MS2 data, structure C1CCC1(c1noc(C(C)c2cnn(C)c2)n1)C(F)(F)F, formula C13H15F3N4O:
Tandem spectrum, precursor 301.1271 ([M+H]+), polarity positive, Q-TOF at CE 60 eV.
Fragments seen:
109.077 (100), 82.066 (17), 68.050 (16), 83.061 (15, C4H7N2+), 67.042 (9), 83.030 (7, C5H4F+), 80.049 (6, C5H6N+), 81.045 (6, C4H5N2+)
